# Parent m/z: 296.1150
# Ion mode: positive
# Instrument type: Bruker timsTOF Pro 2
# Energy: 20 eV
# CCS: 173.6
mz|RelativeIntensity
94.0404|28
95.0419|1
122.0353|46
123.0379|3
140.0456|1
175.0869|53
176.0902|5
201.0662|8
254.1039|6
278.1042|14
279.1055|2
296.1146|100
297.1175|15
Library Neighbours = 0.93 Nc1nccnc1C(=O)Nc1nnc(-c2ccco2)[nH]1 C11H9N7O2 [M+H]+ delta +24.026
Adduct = [M+H]+
Neutral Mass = 295.1069
Formula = C15H13N5O2
Fragments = 175.0869 C10H11N2O+; 122.0353 C5H4N3O+; 94.0404 C4H4N3+
Rdbe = 12
Smiles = Cc1cnc(-c2cccc(NC(=O)c3nccnc3N)c2)o1
